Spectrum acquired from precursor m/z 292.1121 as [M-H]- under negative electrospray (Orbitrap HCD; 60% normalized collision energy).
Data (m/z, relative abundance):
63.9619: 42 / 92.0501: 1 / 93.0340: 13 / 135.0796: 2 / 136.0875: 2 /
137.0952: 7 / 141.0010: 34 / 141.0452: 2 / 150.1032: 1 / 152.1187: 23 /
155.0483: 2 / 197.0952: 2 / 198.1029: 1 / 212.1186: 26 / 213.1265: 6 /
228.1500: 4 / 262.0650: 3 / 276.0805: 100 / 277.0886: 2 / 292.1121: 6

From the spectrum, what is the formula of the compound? C14H19N3O2S
Any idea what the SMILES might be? Cn1nc(C(C)(C)C)cc1NS(=O)(=O)c1ccccc1
